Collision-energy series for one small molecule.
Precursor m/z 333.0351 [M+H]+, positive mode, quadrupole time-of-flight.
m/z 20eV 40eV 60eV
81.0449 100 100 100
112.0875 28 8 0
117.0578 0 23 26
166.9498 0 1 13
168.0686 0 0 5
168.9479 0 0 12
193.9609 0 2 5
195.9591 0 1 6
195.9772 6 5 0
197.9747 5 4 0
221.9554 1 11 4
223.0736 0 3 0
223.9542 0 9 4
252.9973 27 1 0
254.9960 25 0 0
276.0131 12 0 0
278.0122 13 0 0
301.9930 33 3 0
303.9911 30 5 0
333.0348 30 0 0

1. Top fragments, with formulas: 301.9930 C13H9BrN3O+, 252.9973 C10H10BrN2O+, 221.9554 C9H5BrNO+, 117.0578 C8H7N+, 112.0875 C5H10N3+, 81.0449 C4H5N2+
2. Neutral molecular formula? C14H13BrN4O
3. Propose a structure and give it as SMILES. CN(Cc1c[nH]cn1)C(=O)c1cc2cc(Br)ccc2[nH]1
